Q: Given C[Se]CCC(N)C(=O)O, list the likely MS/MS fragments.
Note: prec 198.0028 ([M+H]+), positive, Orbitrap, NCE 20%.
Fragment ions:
LOW (<5%):
74.023; 85.028; 152.981
MID (5-30%):
74.060; 102.055; 134.970; 198.002
HIGH (>30%):
56.049; 108.955; 151.997; 180.976
